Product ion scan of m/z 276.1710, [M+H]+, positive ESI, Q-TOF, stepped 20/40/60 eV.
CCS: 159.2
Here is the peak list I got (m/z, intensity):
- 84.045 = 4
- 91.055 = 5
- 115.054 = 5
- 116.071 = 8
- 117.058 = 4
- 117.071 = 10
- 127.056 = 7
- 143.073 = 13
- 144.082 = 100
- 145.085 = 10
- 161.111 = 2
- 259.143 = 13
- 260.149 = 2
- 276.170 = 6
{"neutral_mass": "275.1634", "precursor_ion": "C15H22N3O2+", "fragments": "259.143 C15H19N2O2+, 144.082 C10H10N+, 143.073 C10H9N+, 127.056 C10H7+, 116.071 C5H10NO2+", "formula": "C15H21N3O2", "groups": "amide, methoxy, primary amine, benzene ring, indole", "smiles": "COC(CN)CC(=O)NCCc1c[nH]c2ccccc12", "name": "4-amino-N-[2-(1H-indol-3-yl)ethyl]-3-methoxybutanamide"}
